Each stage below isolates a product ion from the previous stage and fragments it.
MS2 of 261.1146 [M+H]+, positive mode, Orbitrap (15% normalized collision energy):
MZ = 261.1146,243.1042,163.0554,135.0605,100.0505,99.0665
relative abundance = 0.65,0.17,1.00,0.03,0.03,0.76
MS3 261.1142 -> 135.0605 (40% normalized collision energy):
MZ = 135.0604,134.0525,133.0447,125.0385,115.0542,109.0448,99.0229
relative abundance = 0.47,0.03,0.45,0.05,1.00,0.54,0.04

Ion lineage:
C13H14FN4O+ -(C4H6N4O)-> C9H8F+
Molecular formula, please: C13H13FN4O. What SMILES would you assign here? O=C(NCc1ncn[nH]1)C1CC1c1ccc(F)cc1. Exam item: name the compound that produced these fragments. (1R,2R)-2-(4-fluorophenyl)-N-[(4H-1,2,4-triazol-3-yl)methyl]cyclopropane-1-carboxamide.
